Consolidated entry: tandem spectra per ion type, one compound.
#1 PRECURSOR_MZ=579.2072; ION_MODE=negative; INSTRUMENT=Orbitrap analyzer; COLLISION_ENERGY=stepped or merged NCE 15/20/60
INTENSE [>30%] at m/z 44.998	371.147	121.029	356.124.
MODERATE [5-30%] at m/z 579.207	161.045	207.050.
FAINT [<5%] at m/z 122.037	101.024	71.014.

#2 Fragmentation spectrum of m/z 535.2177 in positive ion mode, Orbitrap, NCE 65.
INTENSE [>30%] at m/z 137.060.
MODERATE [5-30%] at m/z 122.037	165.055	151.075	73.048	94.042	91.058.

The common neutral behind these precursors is 534.2090 from 579.2072 as [M+HCOO]-; 534.2104 from 535.2177 as [M+H]+.
Q: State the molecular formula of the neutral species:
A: C27H34O11
Q: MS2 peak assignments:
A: from the [M+HCOO]- precursor, 371.147 C21H23O6-, 356.124 C20H20O6-, 161.045 C6H9O5-, 121.029 C7H5O2-, 44.998 CHO2-
Q: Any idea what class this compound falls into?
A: Lignan glycosides
Q: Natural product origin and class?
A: Shikimates and Phenylpropanoids > Lignans
Q: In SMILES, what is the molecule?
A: COc1ccc(C2OCC3C(c4ccc(OC5OC(CO)C(O)C(O)C5O)c(OC)c4)OCC23)cc1OC
Q: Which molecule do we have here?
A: Phillyrin
Q: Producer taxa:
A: Forsythia suspensa, Phillyrea latifolia, Forsythia koreana and others
